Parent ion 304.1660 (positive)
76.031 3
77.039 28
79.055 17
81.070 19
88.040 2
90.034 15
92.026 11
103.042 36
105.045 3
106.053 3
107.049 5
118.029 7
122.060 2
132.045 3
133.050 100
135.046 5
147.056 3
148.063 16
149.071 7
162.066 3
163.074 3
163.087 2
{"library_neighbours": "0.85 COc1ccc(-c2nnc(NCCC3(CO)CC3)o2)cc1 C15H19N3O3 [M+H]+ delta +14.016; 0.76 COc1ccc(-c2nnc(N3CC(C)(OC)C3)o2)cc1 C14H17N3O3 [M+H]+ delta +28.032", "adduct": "[M+H]+", "formula": "C16H21N3O3", "fragments": "81.070 C6H9+; 79.055 C6H7+; 77.039 C6H5+", "rdbe": "8", "smiles": "COc1ccc(-c2nnc(N(C)C3CCCCC3O)o2)cc1", "instrument": "Bruker timsTOF Pro 2", "collision_energy": "60 eV", "ccs": "173.8"}
